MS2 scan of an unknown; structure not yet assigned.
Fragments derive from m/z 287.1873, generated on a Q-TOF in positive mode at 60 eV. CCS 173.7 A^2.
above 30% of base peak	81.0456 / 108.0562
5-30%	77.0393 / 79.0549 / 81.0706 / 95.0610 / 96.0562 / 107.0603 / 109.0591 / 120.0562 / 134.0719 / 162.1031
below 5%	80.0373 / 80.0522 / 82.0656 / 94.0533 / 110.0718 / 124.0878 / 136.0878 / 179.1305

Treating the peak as [M+H]+ leaves a neutral of 287.1873 - 1.0073 = 286.1800 Da.
formula_candidates=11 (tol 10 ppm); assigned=C16H22N4O; error=+2.3 ppm; rdbe=8
Assigned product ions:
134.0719 C7H8N3+, loss of C9H15NO
108.0562 C5H6N3+, loss of C11H17NO
81.0456 C4H5N2+, loss of C12H18N2O
79.0549 C6H7+, loss of C10H16N4O
77.0393 C6H5+, loss of C10H18N4O
Observed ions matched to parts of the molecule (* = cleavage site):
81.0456 *c1cccnn1
79.0549 *C1CC1C1CC1
Output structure O=C(NC1CCN(c2cccnn2)CC1)C1CC1C1CC1, formula C16H22N4O.
